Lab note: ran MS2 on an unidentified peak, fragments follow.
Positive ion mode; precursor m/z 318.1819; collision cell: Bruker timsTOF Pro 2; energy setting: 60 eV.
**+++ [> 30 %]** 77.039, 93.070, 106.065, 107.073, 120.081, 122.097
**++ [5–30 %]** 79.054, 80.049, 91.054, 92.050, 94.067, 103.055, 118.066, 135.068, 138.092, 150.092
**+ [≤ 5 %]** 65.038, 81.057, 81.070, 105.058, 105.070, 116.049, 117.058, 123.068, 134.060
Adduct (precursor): [M+H]+
Annotated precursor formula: C17H24N3O3+
Give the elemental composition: C17H23N3O3
Groups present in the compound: amide, lactam, methoxy, pyridine
Please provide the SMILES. COc1nc(C)cc(C)c1CNC(=O)C1CC(=O)N(C2CC2)C1
